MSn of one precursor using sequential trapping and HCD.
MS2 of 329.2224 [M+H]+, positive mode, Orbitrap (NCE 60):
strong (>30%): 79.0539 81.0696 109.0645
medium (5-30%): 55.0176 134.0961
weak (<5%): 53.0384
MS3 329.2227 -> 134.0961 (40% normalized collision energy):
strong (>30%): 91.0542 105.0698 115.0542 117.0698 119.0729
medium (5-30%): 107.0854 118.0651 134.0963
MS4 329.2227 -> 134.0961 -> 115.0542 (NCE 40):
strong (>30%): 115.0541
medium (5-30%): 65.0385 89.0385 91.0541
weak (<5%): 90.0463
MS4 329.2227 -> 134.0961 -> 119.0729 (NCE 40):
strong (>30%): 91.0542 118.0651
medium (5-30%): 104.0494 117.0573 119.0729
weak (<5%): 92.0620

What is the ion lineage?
C20H29N2O2+ -(C11H17NO2)-> C9H12N+ -(H5N)-> C9H7+
C20H29N2O2+ -(C11H17NO2)-> C9H12N+ -(CH3)-> C8H9N+
Formula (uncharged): C20H28N2O2. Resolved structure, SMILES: Cc1cccc(C(CNC(=O)C2C3CCCC32)N2CCOCC2)c1.
